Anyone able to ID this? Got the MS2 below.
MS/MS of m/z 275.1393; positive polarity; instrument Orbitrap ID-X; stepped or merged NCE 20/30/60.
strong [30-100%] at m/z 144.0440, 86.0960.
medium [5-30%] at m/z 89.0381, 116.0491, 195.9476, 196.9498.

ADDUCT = [M+H]+
FORMULA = C15H18N2O3
SMILES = CCCCC(NC(=O)c1cc2ccccc2[nH]1)C(=O)O
